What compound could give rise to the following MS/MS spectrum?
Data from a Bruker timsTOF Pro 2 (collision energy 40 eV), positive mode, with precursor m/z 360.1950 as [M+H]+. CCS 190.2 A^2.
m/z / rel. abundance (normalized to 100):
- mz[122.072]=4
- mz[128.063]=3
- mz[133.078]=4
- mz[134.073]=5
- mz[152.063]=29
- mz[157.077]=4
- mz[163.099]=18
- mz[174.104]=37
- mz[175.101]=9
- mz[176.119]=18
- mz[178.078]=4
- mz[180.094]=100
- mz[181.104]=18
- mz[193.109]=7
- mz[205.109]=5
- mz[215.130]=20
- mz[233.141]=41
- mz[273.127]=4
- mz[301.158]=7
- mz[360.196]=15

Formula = C17H22FN7O
Smiles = CNC(=O)c1nc(C)c(C)c(N2CCC(Nc3ncnc(C)c3F)C2)n1
